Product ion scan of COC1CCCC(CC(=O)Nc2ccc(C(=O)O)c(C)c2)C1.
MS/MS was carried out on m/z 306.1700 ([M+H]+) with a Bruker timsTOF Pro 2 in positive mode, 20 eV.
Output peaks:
below 5%: 79.055 [C6H7+] / 306.170 [C17H24NO4+] | 5-30%: 81.070 [C6H9+] / 97.102 [C7H13+] / 134.061 [C8H8NO+] / 152.072 [C8H10NO2+] / 178.051 [C9H8NO3+] / 232.134 [C14H18NO2+] | above 30% of base peak: 95.086 [C7H11+] / 123.081 [C8H11O+] / 155.107 [C9H15O2+] / 274.144 [C16H20NO3+]
